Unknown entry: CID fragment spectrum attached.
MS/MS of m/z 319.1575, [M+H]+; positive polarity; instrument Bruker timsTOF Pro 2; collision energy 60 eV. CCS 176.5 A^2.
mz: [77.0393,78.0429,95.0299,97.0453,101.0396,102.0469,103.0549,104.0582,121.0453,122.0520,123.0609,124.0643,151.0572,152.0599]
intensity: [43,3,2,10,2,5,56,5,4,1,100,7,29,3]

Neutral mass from [M+H]+: 319.1575 - 1.0073 = 318.1502 Da.
Of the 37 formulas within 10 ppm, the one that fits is C16H19FN4O2 (+3.2 ppm, RDBE 9).
Working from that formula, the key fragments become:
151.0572 C9H8FO+, loss of C7H12N4O
123.0609 C8H8F+, loss of C8H12N4O2
121.0453 C8H6F+, loss of C8H14N4O2
Fragment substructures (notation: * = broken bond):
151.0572 *C(=O)c1cc(C)c(F)c(C)c1
123.0609 *c1cc(C)c(F)c(C)c1
121.0453 *c1cc(C)c(F)c(C)c1
Everything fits Cc1cc(C(=O)N2CCC(c3nnc(N)o3)CC2)cc(C)c1F, a C16H19FN4O2 molecule.
